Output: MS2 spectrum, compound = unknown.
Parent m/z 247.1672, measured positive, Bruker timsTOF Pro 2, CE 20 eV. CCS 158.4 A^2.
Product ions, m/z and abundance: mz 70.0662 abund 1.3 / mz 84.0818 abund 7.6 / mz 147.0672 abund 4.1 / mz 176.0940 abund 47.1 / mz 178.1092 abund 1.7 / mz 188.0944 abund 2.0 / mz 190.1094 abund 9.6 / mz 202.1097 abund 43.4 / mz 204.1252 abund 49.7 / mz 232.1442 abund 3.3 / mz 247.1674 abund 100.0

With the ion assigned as [M+H]+, the free molecule has mass 247.1672 - 1.0073 = 246.1599.
Accurate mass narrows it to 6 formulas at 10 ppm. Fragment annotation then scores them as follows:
C14H21F3 +1.6 ppm, 2%
C12H18N6 +2.6 ppm, 95%
C11H23ClN4 -4.9 ppm, 0%
C16H22O2 -8.4 ppm, 0%
C14H21F3 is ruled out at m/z 204.1252, a fragment that C12H18N6 explains as C10H14N5+.
Top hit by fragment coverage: C12H18N6 [+2.6 ppm, RDBE 7]
Product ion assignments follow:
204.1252 C10H14N5+, loss of C2H5N
202.1097 C10H12N5+, loss of dimethylamine or ethylamine (C2H7N)
190.1094 C9H12N5+, loss of C3H7N
176.0940 C8H10N5+, loss of C4H9N
84.0818 C5H10N+, loss of C7H9N5
Everything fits Cc1nc(N2CC(N(C)C)C2)c2cnn(C)c2n1, a C12H18N6 molecule.
